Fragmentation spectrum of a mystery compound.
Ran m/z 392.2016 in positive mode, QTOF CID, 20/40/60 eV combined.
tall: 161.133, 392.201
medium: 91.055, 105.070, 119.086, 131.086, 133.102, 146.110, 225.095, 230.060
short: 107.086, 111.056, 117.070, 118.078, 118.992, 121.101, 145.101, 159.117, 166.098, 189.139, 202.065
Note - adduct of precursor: [M+H]+
Empirical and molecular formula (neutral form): C20H29N3O3S
What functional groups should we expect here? sulfonamide; benzene ring; piperidine
2D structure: Cc1noc(C2CCCN(S(=O)(=O)c3c(C)cc(C(C)(C)C)cc3C)C2)n1
